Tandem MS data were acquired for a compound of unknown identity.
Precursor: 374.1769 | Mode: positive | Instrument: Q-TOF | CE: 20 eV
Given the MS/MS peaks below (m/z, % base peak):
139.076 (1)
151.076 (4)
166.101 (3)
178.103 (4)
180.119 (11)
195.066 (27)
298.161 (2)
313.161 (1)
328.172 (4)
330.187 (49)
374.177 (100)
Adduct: [M+H]+
Formula: C21H24FNO4
Groups: carboxylic acid, methoxy, tertiary amine, benzene ring, aryl fluoride
Name: 2-(3,5-dimethoxyphenyl)-2-(8-fluoro-1-methyl-2,3,4,5-tetrahydro-1H-3-benzazepin-3-yl)acetic acid
Smiles: Fc1ccc2c(c1)C(C)CN(C(C(=O)O)c1cc(OC)cc(OC)c1)CC2
